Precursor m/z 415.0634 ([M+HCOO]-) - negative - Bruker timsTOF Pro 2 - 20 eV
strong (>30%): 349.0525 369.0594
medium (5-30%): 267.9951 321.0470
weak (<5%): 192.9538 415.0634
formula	C15H16ClFN4O2S
neutral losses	CH2O2 (formic acid from the adduct) to 369.0594
smiles	O=S(=O)(c1ccc(Cl)cc1F)N1CCC(Nc2cccnn2)CC1
